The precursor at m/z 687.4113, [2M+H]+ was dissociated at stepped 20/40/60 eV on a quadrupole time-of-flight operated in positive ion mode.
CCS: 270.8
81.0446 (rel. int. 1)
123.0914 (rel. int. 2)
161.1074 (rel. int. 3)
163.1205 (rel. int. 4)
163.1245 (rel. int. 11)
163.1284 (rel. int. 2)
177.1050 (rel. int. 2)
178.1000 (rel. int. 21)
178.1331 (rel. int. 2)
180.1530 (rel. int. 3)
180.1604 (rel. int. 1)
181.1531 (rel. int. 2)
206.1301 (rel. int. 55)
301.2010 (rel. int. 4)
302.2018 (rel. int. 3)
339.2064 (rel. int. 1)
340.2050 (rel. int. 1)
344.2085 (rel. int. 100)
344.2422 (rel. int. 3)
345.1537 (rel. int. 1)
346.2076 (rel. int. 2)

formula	C18H25N5O2
precursor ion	C36H51N10O4+
smiles	CCn1cc(C2CCN(C(=O)Nc3c(C)noc3C3CC3)CC2)cn1
